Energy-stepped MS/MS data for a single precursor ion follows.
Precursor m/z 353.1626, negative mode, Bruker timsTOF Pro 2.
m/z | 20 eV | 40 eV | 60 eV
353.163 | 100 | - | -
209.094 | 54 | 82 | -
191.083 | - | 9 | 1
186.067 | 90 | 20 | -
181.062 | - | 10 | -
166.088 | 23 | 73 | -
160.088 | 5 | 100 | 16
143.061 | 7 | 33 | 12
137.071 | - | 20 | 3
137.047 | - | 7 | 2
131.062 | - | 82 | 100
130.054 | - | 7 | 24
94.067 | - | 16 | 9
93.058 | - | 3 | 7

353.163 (C19H21N4O3-) is most intense at low collision energy but is overtaken by 131.062 (C8H7N2-) at high collision energy.
1. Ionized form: [M-H]-
2. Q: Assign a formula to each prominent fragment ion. 209.094 C10H13N2O3-, 186.067 C10H8N3O-, 181.062 C8H9N2O3-, 166.088 C9H12NO2-, 160.088 C9H10N3-, 143.061 C9H7N2-, 137.071 C7H9N2O-, 131.062 C8H7N2-
3. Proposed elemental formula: C19H22N4O3
4. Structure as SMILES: CCOC(=O)c1c(C)[nH]c(C(=O)NCCc2nc3ccccc3[nH]2)c1C
